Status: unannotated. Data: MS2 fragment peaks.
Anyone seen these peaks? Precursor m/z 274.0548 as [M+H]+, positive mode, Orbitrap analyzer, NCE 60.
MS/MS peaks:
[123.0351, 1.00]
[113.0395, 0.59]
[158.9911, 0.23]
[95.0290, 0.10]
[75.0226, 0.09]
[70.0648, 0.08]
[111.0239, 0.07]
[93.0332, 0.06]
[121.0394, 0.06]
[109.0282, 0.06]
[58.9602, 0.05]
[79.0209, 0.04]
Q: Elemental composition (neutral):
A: C11H12FNO4S
Q: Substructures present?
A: carboxylic acid, sulfonamide, benzene ring, pyrrolidine, aryl fluoride
Q: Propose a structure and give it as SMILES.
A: O=C(O)C1CCCN1S(=O)(=O)c1ccccc1F
